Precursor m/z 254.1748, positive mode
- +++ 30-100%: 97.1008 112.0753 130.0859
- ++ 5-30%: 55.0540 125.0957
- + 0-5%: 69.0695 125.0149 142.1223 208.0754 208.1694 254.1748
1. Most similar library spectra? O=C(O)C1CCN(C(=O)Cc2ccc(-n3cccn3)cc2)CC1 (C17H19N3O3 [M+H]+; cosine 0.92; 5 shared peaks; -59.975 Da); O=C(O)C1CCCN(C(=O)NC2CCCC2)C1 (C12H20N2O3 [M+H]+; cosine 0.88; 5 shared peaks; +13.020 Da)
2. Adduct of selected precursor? [M+H]+
3. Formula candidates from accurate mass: C12H25F2NS (-0.2 ppm), C14H23NO3 (-1.1 ppm), C9H24ClN5O (+2.3 ppm); 5 CHNOPSFCl formulas within 5 ppm
4. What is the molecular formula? C14H23NO3
5. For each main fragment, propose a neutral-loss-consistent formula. 130.0859 C6H12NO2+, 125.0957 C8H13O+, 112.0753 C6H10NO+, 97.1008 C7H13+, 55.0540 C4H7+
6. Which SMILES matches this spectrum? O=C(O)C1CCC(NC(=O)C2CCCCCC2)C1
7. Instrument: Orbitrap ID-X
8. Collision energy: NCE 30
